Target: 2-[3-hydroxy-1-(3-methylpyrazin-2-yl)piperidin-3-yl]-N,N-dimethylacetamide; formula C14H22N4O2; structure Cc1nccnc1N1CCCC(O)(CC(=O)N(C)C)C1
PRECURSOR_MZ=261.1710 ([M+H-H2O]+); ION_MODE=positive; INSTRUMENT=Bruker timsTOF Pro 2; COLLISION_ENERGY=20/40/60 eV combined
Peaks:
72.044:13 77.039:4 93.045:23 95.061:4 110.071:4 122.071:18 140.107:11 152.108:10 174.104:5 188.119:100 216.114:10 261.171:57
CCS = 156.4
